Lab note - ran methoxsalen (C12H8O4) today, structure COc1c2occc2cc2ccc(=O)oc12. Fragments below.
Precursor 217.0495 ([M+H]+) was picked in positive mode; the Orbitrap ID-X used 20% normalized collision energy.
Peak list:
|mz|Int.|
|---|---|
|161.0596|0.02|
|173.0598|0.02|
|185.0233|0.03|
|189.0544|0.03|
|202.0259|0.11|
|217.0494|1.00|
